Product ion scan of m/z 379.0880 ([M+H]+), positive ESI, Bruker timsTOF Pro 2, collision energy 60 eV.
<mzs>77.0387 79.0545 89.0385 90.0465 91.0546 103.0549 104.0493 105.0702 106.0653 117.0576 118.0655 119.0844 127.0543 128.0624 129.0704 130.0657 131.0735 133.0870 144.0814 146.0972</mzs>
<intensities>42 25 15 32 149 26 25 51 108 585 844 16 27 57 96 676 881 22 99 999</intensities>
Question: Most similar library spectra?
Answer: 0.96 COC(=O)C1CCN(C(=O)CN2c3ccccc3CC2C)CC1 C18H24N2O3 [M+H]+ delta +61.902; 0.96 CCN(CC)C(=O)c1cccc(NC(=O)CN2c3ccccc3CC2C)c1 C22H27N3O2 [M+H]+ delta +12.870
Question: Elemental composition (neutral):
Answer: C18H19ClN2O3S
Question: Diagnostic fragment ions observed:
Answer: 91.0546 = benzyl/tropylium, 77.0387 = phenyl
Question: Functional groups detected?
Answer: amide, sulfone, aniline nitrogen, benzene ring, aryl chloride
Question: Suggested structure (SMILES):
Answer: CC1Cc2ccccc2N1CC(=O)Nc1cc(S(C)(=O)=O)ccc1Cl
Question: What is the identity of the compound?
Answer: N-(2-chloro-5-methanesulfonylphenyl)-2-(2-methyl-2,3-dihydro-1H-indol-1-yl)acetamide
